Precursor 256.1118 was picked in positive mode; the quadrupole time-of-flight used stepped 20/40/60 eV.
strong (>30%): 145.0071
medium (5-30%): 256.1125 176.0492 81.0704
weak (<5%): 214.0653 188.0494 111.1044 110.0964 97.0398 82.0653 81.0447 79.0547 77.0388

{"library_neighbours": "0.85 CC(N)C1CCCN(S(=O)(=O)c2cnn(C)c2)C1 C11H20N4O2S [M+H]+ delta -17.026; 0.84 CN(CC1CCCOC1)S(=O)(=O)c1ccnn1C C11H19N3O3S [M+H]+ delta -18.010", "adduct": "[M+H-CH3OH]+", "candidate_formulas": "C12H21N3O3S (+1.3 ppm), C12H19ClFN5 (-2.0 ppm), C7H22ClN7OS (+4.3 ppm); 28 CHNOPSFCl formulas within 10 ppm", "formula": "C12H21N3O3S", "fragments": "214.0653 C8H12N3O2S+, 176.0492 C5H10N3O2S+, 145.0071 C4H5N2O2S+, 110.0964 C7H12N+, 82.0653 C5H8N+, 81.0704 C6H9+", "smiles": "COC1CCC(N(C)S(=O)(=O)c2cnn(C)c2)CC1"}
